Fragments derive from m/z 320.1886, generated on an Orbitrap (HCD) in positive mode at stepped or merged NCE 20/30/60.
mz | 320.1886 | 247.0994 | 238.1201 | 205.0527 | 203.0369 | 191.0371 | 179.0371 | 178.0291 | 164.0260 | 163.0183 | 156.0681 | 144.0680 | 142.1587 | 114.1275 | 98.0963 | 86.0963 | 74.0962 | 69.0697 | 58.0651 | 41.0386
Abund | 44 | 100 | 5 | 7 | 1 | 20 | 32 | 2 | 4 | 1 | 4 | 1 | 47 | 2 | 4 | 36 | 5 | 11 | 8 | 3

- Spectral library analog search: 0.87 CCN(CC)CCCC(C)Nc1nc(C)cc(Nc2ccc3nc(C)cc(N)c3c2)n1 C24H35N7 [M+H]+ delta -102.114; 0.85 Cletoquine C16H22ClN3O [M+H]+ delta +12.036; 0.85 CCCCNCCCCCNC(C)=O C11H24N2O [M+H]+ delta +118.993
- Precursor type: [M+H]+
- Exact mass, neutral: 319.1815
- Give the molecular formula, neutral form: C18H26ClN3
- Write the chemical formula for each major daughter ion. 247.0994 C14H16ClN2+; 205.0527 C11H10ClN2+; 191.0371 C10H8ClN2+; 179.0371 C9H8ClN2+; 142.1587 C9H20N+; 86.0963 C5H12N+; 69.0697 C5H9+; 58.0651 C3H8N+
- Which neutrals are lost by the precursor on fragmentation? C4H11N (diethylamine) to 247.0994
- From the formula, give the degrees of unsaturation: 7
- Give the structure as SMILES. CCN(CC)CCCC(C)Nc1ccnc2cc(Cl)ccc12
- Name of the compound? Chloroquine
